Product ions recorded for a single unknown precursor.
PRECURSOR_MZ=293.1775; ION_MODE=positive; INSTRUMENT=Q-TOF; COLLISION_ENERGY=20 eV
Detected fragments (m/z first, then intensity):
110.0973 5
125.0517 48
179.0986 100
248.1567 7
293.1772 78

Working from [M+H]+: M = 293.1775 - 1.0073 = 292.1702 Da.
Mass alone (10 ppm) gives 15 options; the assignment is C15H21FN4O, error +1.0 ppm, RDBE 7.
Proposed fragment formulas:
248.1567 C14H19FN3+, loss of formamide (or NH3 + CO) (CH3NO)
179.0986 C10H12FN2+, loss of C5H10N2O
125.0517 C6H6FN2+, loss of C9H16N2O
110.0973 C7H12N+, loss of C8H10FN3O
Match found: C15H21FN4O / NC(=O)C1CCCN1C1CCN(c2ncccc2F)CC1
